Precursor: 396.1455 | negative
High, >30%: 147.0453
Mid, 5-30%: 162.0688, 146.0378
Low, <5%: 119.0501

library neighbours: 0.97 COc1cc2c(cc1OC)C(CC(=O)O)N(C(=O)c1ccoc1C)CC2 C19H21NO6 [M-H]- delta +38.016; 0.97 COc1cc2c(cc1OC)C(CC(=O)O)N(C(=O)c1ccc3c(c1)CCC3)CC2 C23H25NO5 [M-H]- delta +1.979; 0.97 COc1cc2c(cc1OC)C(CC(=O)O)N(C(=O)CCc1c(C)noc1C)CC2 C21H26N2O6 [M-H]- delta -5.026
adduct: [M-H]-
formula: C22H23NO6
fragments: 162.0688 C10H10O2-, 147.0453 C9H7O2-, 146.0378 C9H6O2-
rdbe: 12
smiles: COc1cc2c(cc1OC)C(CC(=O)O)N(C(=O)c1ccc3c(c1)CCO3)CC2
name: 2-[2-(2,3-dihydro-1-benzofuran-5-carbonyl)-6,7-dimethoxy-1,2,3,4-tetrahydroisoquinolin-1-yl]acetic acid
instrument: Bruker timsTOF Pro 2
collision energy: 60 eV
ccs: 197.4
